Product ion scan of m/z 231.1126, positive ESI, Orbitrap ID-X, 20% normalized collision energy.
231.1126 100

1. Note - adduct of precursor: [M+H]+
2. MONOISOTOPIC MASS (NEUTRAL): 230.1055
3. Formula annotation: C13H14N2O2
